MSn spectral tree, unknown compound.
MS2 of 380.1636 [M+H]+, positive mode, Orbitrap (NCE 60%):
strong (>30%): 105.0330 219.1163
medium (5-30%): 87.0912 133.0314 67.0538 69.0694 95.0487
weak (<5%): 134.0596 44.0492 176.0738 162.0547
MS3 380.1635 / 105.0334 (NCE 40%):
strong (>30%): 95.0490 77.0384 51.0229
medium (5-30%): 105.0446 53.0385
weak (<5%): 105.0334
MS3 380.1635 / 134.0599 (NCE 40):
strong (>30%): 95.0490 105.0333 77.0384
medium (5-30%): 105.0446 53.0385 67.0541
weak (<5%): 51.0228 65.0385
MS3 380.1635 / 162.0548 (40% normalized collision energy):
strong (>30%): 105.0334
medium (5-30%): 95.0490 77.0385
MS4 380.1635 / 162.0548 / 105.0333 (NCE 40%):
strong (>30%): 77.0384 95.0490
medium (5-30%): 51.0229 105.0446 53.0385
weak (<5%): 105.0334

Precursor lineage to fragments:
C18H26N3O4S+, minus C11H21N3O3S gives C7H5O+
C18H26N3O4S+, minus C10H18N2O3S gives C8H8NO+
C18H26N3O4S+, minus C9H18N2O2S gives C9H8NO2+, minus C2H3NO gives C7H5O+
Assigned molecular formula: C18H25N3O4S. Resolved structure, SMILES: O=C(NCC(=O)N1CCN(C2CCS(=O)(=O)CC2)CC1)c1ccccc1.
